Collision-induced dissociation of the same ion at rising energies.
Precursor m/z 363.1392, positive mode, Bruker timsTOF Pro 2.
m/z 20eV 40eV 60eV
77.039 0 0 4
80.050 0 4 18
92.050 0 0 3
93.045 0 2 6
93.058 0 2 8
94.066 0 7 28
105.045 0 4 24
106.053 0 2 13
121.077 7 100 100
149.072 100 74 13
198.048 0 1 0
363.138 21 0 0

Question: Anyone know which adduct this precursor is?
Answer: [M+H]+
Question: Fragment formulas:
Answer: 149.072 C8H9N2O+, 106.053 C6H6N2+, 80.050 C5H6N+
Question: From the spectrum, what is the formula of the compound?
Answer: C18H20ClFN4O
Question: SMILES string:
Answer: Cn1ncc(C(=O)NC2CCN(c3ccc(Cl)c(F)c3)C2)c1C1CC1
